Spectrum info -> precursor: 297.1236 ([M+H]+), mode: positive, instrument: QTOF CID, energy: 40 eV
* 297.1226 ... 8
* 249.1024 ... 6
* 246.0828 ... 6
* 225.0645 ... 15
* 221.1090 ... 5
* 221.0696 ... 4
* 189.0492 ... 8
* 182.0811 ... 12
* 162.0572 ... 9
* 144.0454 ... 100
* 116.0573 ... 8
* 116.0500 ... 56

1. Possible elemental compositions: C17H16N2O3 (+0.8 ppm), C9H20N4O5S (+3.0 ppm), C10H21FN4OS2 (+7.6 ppm), C17H16F4 (-8.4 ppm), C15H15F3N2O (+9.0 ppm); 36 CHNOPSFCl formulas within 10 ppm
2. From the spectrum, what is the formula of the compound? C17H16N2O3
3. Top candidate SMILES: c1ccc2cc[nH]c2c1C(=O)Nc1ccc(OC)c(CO)c1
